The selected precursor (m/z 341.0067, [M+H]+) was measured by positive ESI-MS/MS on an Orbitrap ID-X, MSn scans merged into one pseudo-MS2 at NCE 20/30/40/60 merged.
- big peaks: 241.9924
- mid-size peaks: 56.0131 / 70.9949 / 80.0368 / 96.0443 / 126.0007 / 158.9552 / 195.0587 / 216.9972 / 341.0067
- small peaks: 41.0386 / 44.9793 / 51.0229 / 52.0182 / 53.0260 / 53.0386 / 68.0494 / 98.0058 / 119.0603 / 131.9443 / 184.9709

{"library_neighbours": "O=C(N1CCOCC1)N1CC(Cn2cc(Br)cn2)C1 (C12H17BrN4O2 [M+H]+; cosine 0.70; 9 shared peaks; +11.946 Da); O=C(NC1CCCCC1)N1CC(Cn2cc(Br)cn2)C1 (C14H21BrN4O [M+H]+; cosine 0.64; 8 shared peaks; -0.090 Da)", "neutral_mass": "339.9993", "formula": "C12H13BrN4OS", "precursor_ion": "C12H14BrN4OS+", "smiles": "C1C(Cn2cc(Br)cn2)CN1C(=O)c1scnc1C"}
